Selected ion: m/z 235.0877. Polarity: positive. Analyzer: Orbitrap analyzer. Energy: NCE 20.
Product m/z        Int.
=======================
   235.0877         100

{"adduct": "[M+H]+", "formula": "C12H11FN2O2", "rdbe": "8"}
